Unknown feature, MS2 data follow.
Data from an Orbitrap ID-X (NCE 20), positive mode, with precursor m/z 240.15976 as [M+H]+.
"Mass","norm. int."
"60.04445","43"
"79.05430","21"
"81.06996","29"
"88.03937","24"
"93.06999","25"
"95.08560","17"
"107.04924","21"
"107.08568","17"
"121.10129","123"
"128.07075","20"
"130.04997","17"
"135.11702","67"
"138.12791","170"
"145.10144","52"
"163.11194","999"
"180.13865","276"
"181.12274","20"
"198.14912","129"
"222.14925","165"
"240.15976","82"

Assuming [M+H]+, what neutral mass results? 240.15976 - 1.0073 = 239.1525 Da.
Only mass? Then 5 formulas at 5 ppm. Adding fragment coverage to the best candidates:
C13H21NO3 +1.4 ppm, 98%
C6H21N7OS -1.4 ppm, 2%
C10H22FNO4 -3.4 ppm, 2%
C8H22ClN5O +5.0 ppm, 2%
m/z 163.11194 fits C13H21NO3 (as C11H15O+) and rules out C6H21N7OS.
Selected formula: C13H21NO3 (error +1.4 ppm, RDBE 4).
Peak-by-peak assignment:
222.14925 C13H20NO2+, loss of water (H2O)
198.14912 C11H20NO2+, loss of ketene (C2H2O)
180.13865 C11H18NO+, loss of acetic acid (C2H4O2)
163.11194 C11H15O+, loss of C2H7NO2
145.10144 C11H13+, loss of C2H9NO3
138.12791 C9H16N+, loss of C4H6O3
135.11702 C10H15+, loss of C3H7NO3
121.10129 C9H13+, loss of C4H9NO3
60.04445 C2H6NO+, loss of C11H16O2
Cleavage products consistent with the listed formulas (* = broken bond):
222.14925 *C(=O)CC(CC=CC=CCCC)NC(C)=O
198.14912 *NC(CC=CC=CCCC)CC(=O)O
180.13865 *C(CC=CC=CCCC)NC(C)=O
163.11194 *C(=O)CC(*)CC=CC=CCCC
Compound: (5E,7E)-3-acetamidoundeca-5,7-dienoic acid. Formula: C13H21NO3. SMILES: CCCC=CC=CCC(CC(=O)O)NC(C)=O.
